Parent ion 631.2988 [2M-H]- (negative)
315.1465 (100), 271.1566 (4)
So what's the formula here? C16H20N4O3
Major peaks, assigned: 315.1465 C16H19N4O3-; 271.1566 C15H19N4O-
Notes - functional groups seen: carboxylic acid; amide; pyridine; pyrazole
Annotated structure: CCC(NC(=O)c1cccc(C(=O)O)n1)c1c(C)nn(C)c1C
Instrument: Bruker timsTOF Pro 2
Which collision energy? 20 eV
CCS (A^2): 240.8
